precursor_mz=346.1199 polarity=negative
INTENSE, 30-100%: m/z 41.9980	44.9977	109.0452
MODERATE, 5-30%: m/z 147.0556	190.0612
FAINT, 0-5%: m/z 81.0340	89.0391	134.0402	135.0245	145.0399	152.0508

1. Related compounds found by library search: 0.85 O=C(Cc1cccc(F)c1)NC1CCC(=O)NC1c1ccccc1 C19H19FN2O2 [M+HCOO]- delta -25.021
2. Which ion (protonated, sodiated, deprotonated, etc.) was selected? [M+HCOO]-
3. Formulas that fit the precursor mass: C11H25ClNO4P (+2.4 ppm), C9H24N3O4PS (-2.7 ppm), C16H16FN3O2 (-3.2 ppm), C9H21F2N5S2 (+3.5 ppm), C10H21ClFN3O4 (+4.1 ppm); 19 CHNOPSFCl formulas within 5 ppm
4. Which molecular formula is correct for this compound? C16H16FN3O2
5. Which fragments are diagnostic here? 41.9980 = cyanate
6. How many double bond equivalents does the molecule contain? 10
7. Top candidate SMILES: O=C(Cc1cccc(F)c1)NC1CCc2n[nH]c(=O)cc2C1
8. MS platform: Orbitrap ID-X
9. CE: NCE 60
